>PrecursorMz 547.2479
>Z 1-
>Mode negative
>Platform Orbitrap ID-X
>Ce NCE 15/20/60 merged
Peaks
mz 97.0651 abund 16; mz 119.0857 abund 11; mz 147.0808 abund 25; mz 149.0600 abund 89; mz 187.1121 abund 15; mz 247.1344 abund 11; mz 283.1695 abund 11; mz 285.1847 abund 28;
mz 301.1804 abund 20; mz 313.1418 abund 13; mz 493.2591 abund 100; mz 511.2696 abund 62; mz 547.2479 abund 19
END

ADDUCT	[M+Cl]-
FORMULA	C30H40O7
SMILES	CC(=CC(=O)CC(C)C(=O)O)C1CC(=O)C2(C)C3=C(C(=O)CC12C)C1(C)CCC(=O)C(C)(C)C1CC3O
NAME	Ganoderenic Acid D
